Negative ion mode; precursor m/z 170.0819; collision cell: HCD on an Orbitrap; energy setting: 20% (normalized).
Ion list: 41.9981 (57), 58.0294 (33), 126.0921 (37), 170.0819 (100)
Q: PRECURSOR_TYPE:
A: [M-H]-
Q: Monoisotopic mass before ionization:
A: 171.0895
Q: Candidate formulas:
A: C8H13NO3 (-2.1 ppm)
Q: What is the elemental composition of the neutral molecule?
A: C8H13NO3
Q: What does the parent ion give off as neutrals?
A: CO2 (carbon dioxide) to 126.0921
Q: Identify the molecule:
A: 2-(7-oxoazepan-2-yl)acetic acid
Q: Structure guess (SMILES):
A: O=C(O)CC1CCCCC(=O)N1
